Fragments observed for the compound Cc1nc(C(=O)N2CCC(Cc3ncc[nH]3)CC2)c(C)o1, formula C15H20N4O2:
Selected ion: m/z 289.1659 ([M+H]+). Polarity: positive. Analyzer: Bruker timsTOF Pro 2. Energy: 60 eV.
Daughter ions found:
#MZ	I	Annotation
81.0449	231	C4H5N2+
82.0290	1000	C4H4NO+
95.0607	104	C5H7N2+
96.0449	91	C5H6NO+
119.0611	93	C7H7N2+
121.0767	84	C7H9N2+
124.0400	728	C6H6NO2+
149.1084	95	C9H13N2+
